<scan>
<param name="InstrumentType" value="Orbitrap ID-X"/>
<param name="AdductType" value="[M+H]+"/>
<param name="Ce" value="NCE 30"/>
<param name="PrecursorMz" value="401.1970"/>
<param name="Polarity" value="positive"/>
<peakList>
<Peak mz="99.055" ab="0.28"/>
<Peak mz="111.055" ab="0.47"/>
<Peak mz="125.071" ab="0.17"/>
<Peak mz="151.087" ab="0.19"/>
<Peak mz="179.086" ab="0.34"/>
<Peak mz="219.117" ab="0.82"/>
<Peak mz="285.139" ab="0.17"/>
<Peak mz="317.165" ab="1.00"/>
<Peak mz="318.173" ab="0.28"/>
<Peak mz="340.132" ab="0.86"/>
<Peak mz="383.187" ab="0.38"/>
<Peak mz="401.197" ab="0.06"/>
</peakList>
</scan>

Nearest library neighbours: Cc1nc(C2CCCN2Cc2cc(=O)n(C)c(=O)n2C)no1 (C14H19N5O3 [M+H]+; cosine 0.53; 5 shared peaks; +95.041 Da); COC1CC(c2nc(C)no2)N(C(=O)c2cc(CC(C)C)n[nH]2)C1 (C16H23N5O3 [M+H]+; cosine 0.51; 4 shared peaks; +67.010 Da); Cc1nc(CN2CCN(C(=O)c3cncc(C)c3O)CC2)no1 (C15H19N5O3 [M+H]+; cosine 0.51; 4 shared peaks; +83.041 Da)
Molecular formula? C24H24N4O2
Proposed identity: SHIN1
Which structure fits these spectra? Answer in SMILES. n1[nH]c(C)c2c1OC(N)=C(C#N)C2(c1cc(CO)cc(-c2ccccc2)c1)C(C)C
